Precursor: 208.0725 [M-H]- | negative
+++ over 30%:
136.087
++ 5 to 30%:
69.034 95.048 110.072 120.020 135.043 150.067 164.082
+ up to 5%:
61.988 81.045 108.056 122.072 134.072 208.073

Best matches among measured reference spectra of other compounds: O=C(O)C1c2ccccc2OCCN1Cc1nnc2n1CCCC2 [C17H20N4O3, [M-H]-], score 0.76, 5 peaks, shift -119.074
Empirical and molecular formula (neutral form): C9H11N3O3
Annotated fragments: 164.082 C8H10N3O-; 150.067 C7H8N3O-; 136.087 C7H10N3-; 135.043 C6H5N3O-; 120.020 C5H2N3O-; 110.072 C5H8N3-; 95.048 C4H5N3-; 69.034 C4H5O-
Predicted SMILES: Cc1cc2n(n1)CCC(=O)N2CC(=O)O
Name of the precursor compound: 2-{2-methyl-5-oxo-4H,5H,6H,7H-pyrazolo[1,5-a]pyrimidin-4-yl}acetic acid
Instrument: Orbitrap ID-X
Collision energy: NCE 30
